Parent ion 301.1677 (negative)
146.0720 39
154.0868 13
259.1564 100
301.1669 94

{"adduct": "[M-H]-", "candidate_formulas": "C11H25F3N4S (-0.7 ppm), C13H23FN4O3 (-1.5 ppm), C16H22N4O2 (+2.3 ppm); 16 CHNOPSFCl formulas within 10 ppm", "formula": "C16H22N4O2", "fragments": "259.1564 C14H19N4O-; 154.0868 C8H12NO2-; 146.0720 C8H8N3-", "rdbe": "8", "smiles": "CC(=O)NC(CC(C)C)C(=O)Nc1cc(C)c2cn[nH]c2c1", "instrument": "Bruker timsTOF Pro 2", "collision_energy": "20 eV", "ccs": "180.5"}
